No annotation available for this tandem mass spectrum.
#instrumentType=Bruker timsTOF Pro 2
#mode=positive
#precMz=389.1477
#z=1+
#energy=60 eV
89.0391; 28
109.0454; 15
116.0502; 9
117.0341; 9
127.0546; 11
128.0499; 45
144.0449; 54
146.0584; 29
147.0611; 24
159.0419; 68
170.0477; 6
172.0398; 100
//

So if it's [M+H]+, the molecule itself is 389.1477 - 1.0073 = 388.1404 Da.
formula_candidates=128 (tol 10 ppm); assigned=C21H19F3N2O2; error=+1.4 ppm; rdbe=12
Interpreting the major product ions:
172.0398 C10H6NO2+, loss of C11H14F3N
159.0419 C8H6F3+, loss of C13H14N2O2
146.0584 C9H8NO+, loss of C12H12F3NO
144.0449 C9H6NO+, loss of C12H14F3NO
128.0499 C9H6N+, loss of C12H14F3NO2
Pieces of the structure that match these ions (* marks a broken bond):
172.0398 *C(=O)c1c[nH]c(=O)c2ccccc12
159.0419 *Cc1ccccc1C(F)(F)F
146.0584 *c1c[nH]c(=O)c2ccccc12
144.0449 *c1c[nH]c(=O)c2ccccc12
Compound: N-methyl-1-oxo-N-{1-[2-(trifluoromethyl)phenyl]propan-2-yl}-1,2-dihydroisoquinoline-4-carboxamide. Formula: C21H19F3N2O2. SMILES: CC(Cc1ccccc1C(F)(F)F)N(C)C(=O)c1c[nH]c(=O)c2ccccc12.
